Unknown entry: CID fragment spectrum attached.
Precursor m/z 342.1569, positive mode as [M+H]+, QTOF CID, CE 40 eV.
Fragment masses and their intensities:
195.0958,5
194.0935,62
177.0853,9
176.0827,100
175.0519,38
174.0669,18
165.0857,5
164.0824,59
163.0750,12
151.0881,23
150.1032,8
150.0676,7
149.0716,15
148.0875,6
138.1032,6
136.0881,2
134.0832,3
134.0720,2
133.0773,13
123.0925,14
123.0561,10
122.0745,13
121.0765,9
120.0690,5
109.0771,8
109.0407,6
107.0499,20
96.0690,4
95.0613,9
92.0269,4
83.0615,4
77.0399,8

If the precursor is [M+H]+, then M = 342.1569 - 1.0073 = 341.1496 Da.
At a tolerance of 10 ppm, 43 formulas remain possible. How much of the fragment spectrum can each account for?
C14H20FN5O4 -0.9 ppm, 100%
C15H24N3O4P -2.4 ppm, 100%
C17H19N5O3 +2.4 ppm, 100%
C14H23N5O3S -7.4 ppm, 100%
Result: C17H19N5O3 (+2.4 ppm, RDBE 11). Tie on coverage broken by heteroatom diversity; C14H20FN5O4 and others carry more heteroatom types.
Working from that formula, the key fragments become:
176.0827 C9H10N3O+, loss of C8H10N2O2
175.0519 C9H7N2O2+, loss of C8H13N3O
174.0669 C9H8N3O+, loss of C8H12N2O2
164.0824 C8H10N3O+, loss of C9H10N2O2
151.0881 C8H11N2O+, loss of C9H9N3O2
149.0716 C8H9N2O+, loss of C9H11N3O2
133.0773 C8H9N2+, loss of C9H11N3O3
123.0925 C7H11N2+, loss of C10H9N3O3
107.0499 C7H7O+, loss of C10H13N5O2
Substructures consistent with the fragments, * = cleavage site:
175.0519 *c1nc(-c2cccc(OC)c2)no1
164.0824 *NC1CCOC1c1nccn1C
151.0881 *C1CCOC1c1nccn1C
149.0716 *C1CCOC1c1nccn1C
Our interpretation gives 3-(3-methoxyphenyl)-N-[(2S,3S)-2-(1-methyl-1H-imidazol-2-yl)oxolan-3-yl]-1,2,4-oxadiazol-5-amine (C17H19N5O3): COc1cccc(-c2noc(NC3CCOC3c3nccn3C)n2)c1
